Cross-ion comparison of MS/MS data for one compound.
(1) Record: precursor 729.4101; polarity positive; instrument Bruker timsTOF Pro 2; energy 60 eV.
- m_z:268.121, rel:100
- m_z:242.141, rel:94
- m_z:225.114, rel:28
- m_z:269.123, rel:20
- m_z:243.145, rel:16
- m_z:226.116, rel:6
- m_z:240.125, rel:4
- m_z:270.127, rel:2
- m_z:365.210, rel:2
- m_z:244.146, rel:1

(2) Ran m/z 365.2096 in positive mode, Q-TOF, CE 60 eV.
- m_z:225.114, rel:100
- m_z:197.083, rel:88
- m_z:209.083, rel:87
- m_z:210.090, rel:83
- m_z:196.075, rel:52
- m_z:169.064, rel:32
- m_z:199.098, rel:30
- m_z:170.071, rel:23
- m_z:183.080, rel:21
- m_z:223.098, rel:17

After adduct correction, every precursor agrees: 364.2014 from 729.4101 as [2M+H]+; 364.2023 from 365.2096 as [M+H]+.
{"formula": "C20H24N6O", "fragments": "from the [2M+H]+ precursor, 268.121 C14H14N5O+; 242.141 C13H16N5+; 240.125 C13H14N5+; 225.114 C13H13N4+", "smiles": "O=C(NC1CC=CCC1)N1CCC(c2nccc(-c3cncnc3)n2)CC1"}
